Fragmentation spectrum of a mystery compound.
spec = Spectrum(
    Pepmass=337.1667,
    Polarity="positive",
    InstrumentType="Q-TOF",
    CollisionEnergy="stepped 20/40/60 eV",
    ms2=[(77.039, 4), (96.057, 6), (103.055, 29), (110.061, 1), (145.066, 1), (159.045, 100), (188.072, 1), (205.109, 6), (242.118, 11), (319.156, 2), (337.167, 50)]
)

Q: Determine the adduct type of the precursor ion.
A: [M+H]+
Q: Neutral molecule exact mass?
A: 336.1586
Q: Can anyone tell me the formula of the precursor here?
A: C19H21N4O2+
Q: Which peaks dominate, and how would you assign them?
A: 242.118 C15H16NO2+, 205.109 C10H13N4O+, 159.045 C10H7O2+, 103.055 C8H7+, 96.057 C4H6N3+
Q: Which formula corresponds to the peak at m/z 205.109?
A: C10H13N4O+
Q: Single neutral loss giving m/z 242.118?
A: C4H5N3
Q: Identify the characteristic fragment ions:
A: 77.039 = phenyl
Q: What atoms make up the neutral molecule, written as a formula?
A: C19H20N4O2
Q: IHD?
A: 12
Q: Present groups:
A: amide, aniline nitrogen, benzene ring, piperidine, furan
Q: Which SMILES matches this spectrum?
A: C1CN(C(=O)c2cc3cccc(C)c3o2)CCC1Nc1cccnn1
